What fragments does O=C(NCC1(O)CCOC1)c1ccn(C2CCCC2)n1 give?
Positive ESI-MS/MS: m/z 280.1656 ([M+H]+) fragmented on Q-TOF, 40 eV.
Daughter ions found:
M/Z	Relative intensity	ion
95.025	100	C4H3N2O+
163.088	55	C9H11N2O+
83.050	19	C5H7O+
Collision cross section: 169.8
